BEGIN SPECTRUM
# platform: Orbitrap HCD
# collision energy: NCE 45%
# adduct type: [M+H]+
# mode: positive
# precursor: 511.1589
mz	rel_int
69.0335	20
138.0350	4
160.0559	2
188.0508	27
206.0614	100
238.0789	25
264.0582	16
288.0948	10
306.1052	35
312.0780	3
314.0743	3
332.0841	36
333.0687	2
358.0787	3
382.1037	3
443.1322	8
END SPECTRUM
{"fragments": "332.0841 C16H12F2N3O3+; 306.1052 C15H14F2N3O2+; 238.0789 C11H10F2N3O+; 206.0614 C11H9FNO2+; 188.0508 C11H7FNO+", "formula": "C26H21F3N4O4", "groups": "amide; benzene ring; pyridine; aryl fluoride", "name": "Altiratinib", "smiles": "Fc1cc(Oc2ccnc(NC(=O)C3CC3)c2)c(F)cc1NC(=O)C1(C(=O)Nc2ccc(F)cc2)CC1"}
